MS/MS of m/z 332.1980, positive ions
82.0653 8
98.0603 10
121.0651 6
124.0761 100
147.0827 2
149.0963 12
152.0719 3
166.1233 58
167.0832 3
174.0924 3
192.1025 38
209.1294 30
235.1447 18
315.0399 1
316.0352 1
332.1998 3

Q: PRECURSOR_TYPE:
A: [M+H]+
Q: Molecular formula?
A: C18H25N3O3
Q: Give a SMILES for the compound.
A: COc1cccc(CCCNC(=O)NC(C)c2c(C)noc2C)c1
Q: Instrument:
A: Bruker timsTOF Pro 2
Q: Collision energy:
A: 20 eV
